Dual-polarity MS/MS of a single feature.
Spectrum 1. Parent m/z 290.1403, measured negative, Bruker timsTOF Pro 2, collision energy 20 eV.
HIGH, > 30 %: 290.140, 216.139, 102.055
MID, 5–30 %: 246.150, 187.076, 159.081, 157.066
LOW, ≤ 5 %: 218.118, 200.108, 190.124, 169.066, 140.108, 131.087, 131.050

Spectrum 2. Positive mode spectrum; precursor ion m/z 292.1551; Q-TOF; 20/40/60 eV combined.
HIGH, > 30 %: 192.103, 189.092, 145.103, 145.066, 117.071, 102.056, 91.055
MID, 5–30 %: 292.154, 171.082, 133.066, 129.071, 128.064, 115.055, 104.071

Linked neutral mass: 291.1476 from 290.1403 as [M-H]-, 291.1478 from 292.1551 as [M+H]+
{"formula": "C16H21NO4", "fragments": "from the [M-H]- precursor, 246.150 C15H20NO2-, 216.139 C14H18NO-, 187.076 C12H11O2-, 157.066 C11H9O-, 102.055 C4H8NO2-", "smiles": "CCN(CC(=O)O)C(=O)C1CCCOC1c1ccccc1", "name": "2-[N-ethyl-1-(2-phenyloxan-3-yl)formamido]acetic acid"}
